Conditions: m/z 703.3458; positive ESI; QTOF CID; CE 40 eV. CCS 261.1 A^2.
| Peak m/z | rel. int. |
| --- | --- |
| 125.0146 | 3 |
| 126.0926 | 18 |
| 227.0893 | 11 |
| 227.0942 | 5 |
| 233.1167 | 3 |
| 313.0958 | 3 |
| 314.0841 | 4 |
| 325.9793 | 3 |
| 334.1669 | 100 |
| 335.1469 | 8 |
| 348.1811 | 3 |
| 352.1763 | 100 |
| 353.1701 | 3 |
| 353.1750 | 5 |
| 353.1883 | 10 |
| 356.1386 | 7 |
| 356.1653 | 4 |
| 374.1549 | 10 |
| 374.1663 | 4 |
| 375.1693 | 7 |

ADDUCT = [2M+H]+
FORMULA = C19H21N5O2
FRAGMENTS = 352.1763 C19H22N5O2+, 334.1669 C19H20N5O+, 227.0942 C12H11N4O+, 126.0926 C7H12NO+
GROUPS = amide, lactam, nitrile, benzene ring, pyrazole
NAME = 1-(3-cyanophenyl)-N-(2,2-dimethyl-6-oxopiperidin-3-yl)-5-methyl-1H-pyrazole-3-carboxamide
SMILES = Cc1cc(C(=O)NC2CCC(=O)NC2(C)C)nn1-c1cccc(C#N)c1
